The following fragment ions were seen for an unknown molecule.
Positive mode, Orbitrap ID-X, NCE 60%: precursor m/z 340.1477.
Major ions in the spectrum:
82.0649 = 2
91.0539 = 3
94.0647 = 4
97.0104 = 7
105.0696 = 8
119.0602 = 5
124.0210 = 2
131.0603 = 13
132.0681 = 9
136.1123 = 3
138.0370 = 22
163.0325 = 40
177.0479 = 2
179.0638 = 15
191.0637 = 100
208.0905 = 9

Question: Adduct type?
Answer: [M+H]+
Question: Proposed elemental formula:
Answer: C19H21N3OS
Question: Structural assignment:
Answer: Cn1cc(-c2cccs2)nc1CCNC(=O)CCc1ccccc1
